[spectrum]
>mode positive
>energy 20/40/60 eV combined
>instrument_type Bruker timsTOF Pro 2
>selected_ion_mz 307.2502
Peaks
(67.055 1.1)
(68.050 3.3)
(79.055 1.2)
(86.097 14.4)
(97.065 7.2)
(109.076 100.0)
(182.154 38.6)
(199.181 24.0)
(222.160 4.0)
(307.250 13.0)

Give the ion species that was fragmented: [M+H]+
Exact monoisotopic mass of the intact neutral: 306.2420
Best-matching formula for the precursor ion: C17H31N4O+
Propose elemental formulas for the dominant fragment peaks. 199.181 C11H23N2O+, 182.154 C11H20NO+, 109.076 C6H9N2+
Can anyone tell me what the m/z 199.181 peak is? C11H23N2O+
How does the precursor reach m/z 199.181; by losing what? C6H8N2
Formula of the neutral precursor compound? C17H30N4O
Index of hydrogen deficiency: 5
Present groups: secondary amine, tertiary amine, piperidine, pyrazole
Structure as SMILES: Cc1n[nH]c(C)c1CNCC1(N2CCCCC2)CCOCC1
